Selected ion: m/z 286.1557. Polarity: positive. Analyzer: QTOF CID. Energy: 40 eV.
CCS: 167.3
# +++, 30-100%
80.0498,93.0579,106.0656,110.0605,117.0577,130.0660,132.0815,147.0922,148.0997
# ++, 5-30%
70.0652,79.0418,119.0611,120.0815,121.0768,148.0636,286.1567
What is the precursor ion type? [M+H]+
Exact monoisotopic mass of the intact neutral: 285.1477
Formula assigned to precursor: C16H20N3O2+
How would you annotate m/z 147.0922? C9H11N2+
Product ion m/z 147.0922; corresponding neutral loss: C7H9NO2
Which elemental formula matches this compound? C16H19N3O2
Translate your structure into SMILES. Cc1noc(C)c1CC(=O)N1CCCC1c1ccncc1
